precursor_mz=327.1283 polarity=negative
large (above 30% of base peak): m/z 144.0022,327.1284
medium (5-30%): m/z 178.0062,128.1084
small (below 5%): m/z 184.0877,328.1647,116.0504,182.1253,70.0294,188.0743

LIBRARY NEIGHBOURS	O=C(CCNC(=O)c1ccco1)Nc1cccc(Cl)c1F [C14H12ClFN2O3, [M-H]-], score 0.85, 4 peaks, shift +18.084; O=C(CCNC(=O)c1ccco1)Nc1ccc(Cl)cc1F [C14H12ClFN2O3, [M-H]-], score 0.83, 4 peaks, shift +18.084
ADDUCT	[M-H]-
FORMULA	C16H22ClFN2O2
GROUPS	amide, alcohol, tertiary amine, benzene ring, pyrrolidine, aryl fluoride, aryl chloride
SMILES	CCC1(CO)CCCN1CCC(=O)Nc1ccc(Cl)cc1F
NAME	N-(4-chloro-2-fluorophenyl)-3-[2-ethyl-2-(hydroxymethyl)pyrrolidin-1-yl]propanamide
INSTRUMENT	Bruker timsTOF Pro 2
COLLISION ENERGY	stepped 20/40/60 eV
CCS	201.0
